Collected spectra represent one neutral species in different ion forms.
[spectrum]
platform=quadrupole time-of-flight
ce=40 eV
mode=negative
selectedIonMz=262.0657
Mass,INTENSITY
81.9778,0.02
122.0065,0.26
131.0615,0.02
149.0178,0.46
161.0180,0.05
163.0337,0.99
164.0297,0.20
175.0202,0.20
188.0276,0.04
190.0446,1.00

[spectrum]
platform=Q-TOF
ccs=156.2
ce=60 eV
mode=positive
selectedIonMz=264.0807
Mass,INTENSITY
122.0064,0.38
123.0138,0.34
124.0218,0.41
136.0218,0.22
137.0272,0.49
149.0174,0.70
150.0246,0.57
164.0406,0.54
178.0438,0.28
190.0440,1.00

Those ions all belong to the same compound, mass 263.0730 from 262.0657 as [M-H]-; 263.0734 from 264.0807 as [M+H]+.
{"formula": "C12H13N3O2S", "fragments": "from the [M-H]- precursor, 190.0446 C9H8N3S-; 164.0297 C7H6N3S-; 163.0337 C8H7N2S-; 161.0180 C8H5N2S-; 149.0178 C7H5N2S-", "smiles": "Cc1cc2c(N3CCCC3C(=O)O)ncnc2s1"}
